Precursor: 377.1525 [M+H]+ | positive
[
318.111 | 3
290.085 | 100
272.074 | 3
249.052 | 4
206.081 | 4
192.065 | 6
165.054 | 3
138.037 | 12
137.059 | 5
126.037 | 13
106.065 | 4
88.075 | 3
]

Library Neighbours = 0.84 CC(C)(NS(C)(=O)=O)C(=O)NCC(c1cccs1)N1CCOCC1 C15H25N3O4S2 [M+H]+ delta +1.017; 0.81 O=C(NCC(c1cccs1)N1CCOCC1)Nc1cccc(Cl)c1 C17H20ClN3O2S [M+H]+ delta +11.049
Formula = C19H24N2O4S
Neutral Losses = C4H9NO (morpholine) to 290.085
Smiles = COc1cccc(OCC(=O)NCC(c2cccs2)N2CCOCC2)c1
Instrument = Orbitrap ID-X
Collision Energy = 20% (normalized)
